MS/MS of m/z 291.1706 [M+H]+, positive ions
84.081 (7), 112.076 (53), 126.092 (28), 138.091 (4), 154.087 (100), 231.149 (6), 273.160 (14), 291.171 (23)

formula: C16H22N2O3
fragments: 273.160 C16H21N2O2+, 231.149 C14H19N2O+, 154.087 C8H12NO2+, 138.091 C8H12NO+, 126.092 C7H12NO+, 112.076 C6H10NO+, 84.081 C5H10N+
groups: amide; methoxy; benzene ring; piperidine
smiles: COc1ccc(C)cc1NC(=O)C1CCCN(C(C)=O)C1
instrument: Bruker timsTOF Pro 2
collision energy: 20 eV
ccs: 170.1
